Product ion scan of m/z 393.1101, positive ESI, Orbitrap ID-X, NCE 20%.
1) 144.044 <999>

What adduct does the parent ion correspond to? [M+H]+
Exact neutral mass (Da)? 392.1040
Deduce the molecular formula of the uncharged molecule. C21H17ClN4O2
State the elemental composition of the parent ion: C21H18ClN4O2+
What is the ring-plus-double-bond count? 15
Translate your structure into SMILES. O=C(c1cccc2[nH]ccc12)N1CCCC1c1nc(-c2cccc(Cl)c2)no1
What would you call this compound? 4-{2-[3-(3-CHLOROPHENYL)-1,2,4-OXADIAZOL-5-YL]PYRROLIDINE-1-CARBONYL}-1H-INDOLE
